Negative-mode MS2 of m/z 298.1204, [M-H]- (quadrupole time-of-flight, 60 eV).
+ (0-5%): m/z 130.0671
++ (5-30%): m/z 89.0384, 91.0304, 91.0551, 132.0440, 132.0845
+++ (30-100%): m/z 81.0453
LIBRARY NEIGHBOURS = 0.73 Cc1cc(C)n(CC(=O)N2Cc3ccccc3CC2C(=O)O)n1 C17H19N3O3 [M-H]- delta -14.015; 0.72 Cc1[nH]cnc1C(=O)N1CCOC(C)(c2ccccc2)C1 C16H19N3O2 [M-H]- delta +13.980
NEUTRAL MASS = 299.1270
CANDIDATE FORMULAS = C8H19ClFN7O2 (+1.3 ppm), C16H17N3O3 (+2.3 ppm), C11H23F2N3S2 (-8.3 ppm), C9H22FN5OS2 (+9.0 ppm); 31 CHNOPSFCl formulas within 10 ppm
FORMULA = C16H17N3O3
FRAGMENTS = 132.0440 C8H6NO-, 91.0551 C7H7-, 91.0304 C5H3N2-, 89.0384 C7H5-, 81.0453 C4H5N2-
SMILES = Cc1cnn(CC(=O)Nc2ccc(C3CC3C(=O)O)cc2)c1
